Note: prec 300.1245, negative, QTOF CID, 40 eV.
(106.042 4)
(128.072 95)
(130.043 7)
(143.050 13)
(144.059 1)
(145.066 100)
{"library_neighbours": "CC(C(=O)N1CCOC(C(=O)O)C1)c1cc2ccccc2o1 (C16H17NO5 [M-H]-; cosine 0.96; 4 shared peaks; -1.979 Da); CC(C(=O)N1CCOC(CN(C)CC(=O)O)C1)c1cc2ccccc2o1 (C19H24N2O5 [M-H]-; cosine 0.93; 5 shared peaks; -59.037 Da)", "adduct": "[M-H]-", "neutral_mass": "301.1314", "formula": "C17H19NO4", "groups": "carboxylic acid, amide, benzene ring, pyrrolidine, furan", "smiles": "CC(C(=O)N1CCC(C)(C(=O)O)C1)c1cc2ccccc2o1"}
